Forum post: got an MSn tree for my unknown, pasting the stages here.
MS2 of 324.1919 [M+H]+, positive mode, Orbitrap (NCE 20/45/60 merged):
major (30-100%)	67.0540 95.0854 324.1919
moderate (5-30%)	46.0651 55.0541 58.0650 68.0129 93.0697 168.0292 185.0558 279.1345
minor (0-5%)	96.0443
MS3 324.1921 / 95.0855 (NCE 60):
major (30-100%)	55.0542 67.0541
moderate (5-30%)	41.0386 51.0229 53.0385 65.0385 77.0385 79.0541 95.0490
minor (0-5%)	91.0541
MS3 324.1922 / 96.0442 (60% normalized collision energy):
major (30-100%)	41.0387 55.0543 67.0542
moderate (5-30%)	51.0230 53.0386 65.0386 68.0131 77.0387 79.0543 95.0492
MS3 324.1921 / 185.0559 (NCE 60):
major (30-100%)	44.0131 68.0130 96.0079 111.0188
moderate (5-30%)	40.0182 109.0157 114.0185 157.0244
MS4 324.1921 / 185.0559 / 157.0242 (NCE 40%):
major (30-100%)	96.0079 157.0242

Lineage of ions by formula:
C16H26N3O4+, minus C9H15N3O4 gives C7H11+
C16H26N3O4+, minus C11H20N2O3 gives C5H6NO+
C16H26N3O4+, minus C9H17N gives C7H9N2O4+, minus C2H4 gives C5H5N2O4+
FORMULA: C16H25N3O4
SMILES: CCOC(=O)c1cc(C(=O)NCC2(CN(C)C)CCCC2)on1
